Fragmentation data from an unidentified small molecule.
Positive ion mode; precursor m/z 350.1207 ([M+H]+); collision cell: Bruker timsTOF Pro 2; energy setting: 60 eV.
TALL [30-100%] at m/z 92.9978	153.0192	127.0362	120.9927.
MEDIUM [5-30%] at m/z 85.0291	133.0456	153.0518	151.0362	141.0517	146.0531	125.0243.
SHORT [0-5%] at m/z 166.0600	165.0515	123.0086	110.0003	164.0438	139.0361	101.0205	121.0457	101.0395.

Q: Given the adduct [M+H]+, what is the neutral mass? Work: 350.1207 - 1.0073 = 349.1134 Da.
At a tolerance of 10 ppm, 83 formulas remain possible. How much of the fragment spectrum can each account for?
C13H15N7O5 -0.1 ppm, 100%
C15H18F3NO5 -0.8 ppm, 100%
C18H17F2NO4 +2.5 ppm, 100%
C10H16FN7O6 -3.4 ppm, 100%
Tied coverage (C18H17F2NO4 / C13H15N7O5). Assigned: C18H17F2NO4 | +2.5 ppm | RDBE 10
Annotated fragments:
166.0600 C10H8F2+, loss of C8H10NO4
165.0515 C10H7F2+, loss of C8H11NO4
153.0518 C9H7F2+, loss of C9H11NO4
153.0192 C7H5O4+, loss of C11H13F2N
151.0362 C9H5F2+, loss of C9H13NO4
146.0531 C10H7F+, loss of C8H11FNO4
141.0517 C8H7F2+, loss of C10H11NO4
127.0362 C7H5F2+, loss of C11H13NO4
85.0291 C4H5O2+, loss of C14H13F2NO2
Cleaved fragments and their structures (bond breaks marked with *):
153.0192 *C(=O)c1cc(C(=O)OC)co1
127.0362 *C(*)c1ccc(F)c(F)c1
Correct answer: c1(C(=O)OC)coc(C(=O)N2CCC(c3ccc(F)c(F)c3)CC2)c1 with formula C18H17F2NO4
